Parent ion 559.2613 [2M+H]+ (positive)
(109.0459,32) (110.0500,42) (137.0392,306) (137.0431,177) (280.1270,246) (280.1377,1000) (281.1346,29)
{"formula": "C15H18FNO3", "precursor_ion": "C30H37F2N2O6+", "fragments": "137.0392 C8H6FO+", "smiles": "Cc1c(F)cccc1C(=O)N1CCC(CC(=O)O)CC1", "instrument": "Bruker timsTOF Pro 2", "collision_energy": "20/40/60 eV combined", "ccs": "236.6"}
